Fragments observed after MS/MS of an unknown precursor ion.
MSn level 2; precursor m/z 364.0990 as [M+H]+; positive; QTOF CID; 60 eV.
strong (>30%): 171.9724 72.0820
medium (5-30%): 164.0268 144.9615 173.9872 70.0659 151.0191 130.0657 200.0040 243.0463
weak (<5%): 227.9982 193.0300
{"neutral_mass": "363.0905", "precursor_ion": "C18H20Cl2N3O+", "fragments": "173.9872 C7H6Cl2N+; 171.9724 C7H4Cl2N+; 164.0268 C9H7ClN+; 144.9615 C6H3Cl2+; 72.0820 C4H10N+", "diagnostic_ions": "70.0659 = pyrrolinium (proline/pyrrolidine immonium)", "formula": "C18H19Cl2N3O", "rdbe": "10", "groups": "lactam; tertiary amine; benzene ring; pyridine; aryl chloride", "smiles": "N(C)(CCc1ccccn1)C1CCN(c2ccc(Cl)cc2Cl)C1=O", "name": "1-(2,4-dichlorophenyl)-3-{methyl[2-(pyridin-2-yl)ethyl]amino}pyrrolidin-2-one"}
